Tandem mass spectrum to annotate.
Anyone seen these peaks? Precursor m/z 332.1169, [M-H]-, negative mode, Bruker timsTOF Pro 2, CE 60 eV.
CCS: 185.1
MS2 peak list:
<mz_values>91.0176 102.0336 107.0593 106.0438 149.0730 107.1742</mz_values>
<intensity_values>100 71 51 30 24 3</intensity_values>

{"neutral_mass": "333.1244", "formula": "C17H20ClN3O2", "smiles": "CC1Cc2c(C(=O)N(C)Cc3ccc(Cl)cc3)n[nH]c2C(C)O1", "name": "rac-(5R,7S)-N-[(4-chlorophenyl)methyl]-N,5,7-trimethyl-1H,4H,5H,7H-pyrano[3,4-c]pyrazole-3-carboxamide"}
